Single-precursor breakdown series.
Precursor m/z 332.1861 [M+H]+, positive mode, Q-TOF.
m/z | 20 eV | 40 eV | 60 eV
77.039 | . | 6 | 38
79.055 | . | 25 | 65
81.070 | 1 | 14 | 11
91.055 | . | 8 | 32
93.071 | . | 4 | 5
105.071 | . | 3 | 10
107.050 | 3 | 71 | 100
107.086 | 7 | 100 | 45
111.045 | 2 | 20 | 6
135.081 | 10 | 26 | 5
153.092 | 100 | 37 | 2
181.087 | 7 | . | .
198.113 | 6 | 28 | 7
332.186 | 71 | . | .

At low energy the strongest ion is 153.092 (C9H13O2+), but at high energy 107.050 (C7H7O+) outgrows it.
Q: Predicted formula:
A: C19H25NO4
Q: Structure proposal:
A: CC(Cc1cccc(O)c1)NC(=O)C12CCC(C(=O)O)(CC1)CC2
